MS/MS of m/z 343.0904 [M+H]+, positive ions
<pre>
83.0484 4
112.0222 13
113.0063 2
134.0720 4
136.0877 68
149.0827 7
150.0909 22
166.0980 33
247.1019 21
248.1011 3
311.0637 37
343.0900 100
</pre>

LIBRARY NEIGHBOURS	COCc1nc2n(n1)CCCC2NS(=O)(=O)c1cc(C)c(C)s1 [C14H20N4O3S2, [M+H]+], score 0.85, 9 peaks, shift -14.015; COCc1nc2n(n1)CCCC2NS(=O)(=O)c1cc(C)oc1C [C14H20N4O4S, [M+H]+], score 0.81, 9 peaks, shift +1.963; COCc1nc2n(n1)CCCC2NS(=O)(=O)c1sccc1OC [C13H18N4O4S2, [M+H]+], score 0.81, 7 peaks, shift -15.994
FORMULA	C13H18N4O3S2
FRAGMENTS	311.0637 C12H15N4O2S2+, 166.0980 C8H12N3O+, 149.0827 C7H9N4+, 136.0877 C7H10N3+, 134.0720 C7H8N3+
SMILES	c1(S(=O)(=O)NC2CCCn3nc(COC)nc32)ccc(C)s1
INSTRUMENT	Bruker timsTOF Pro 2
COLLISION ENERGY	20/40/60 eV combined
CCS	175.6
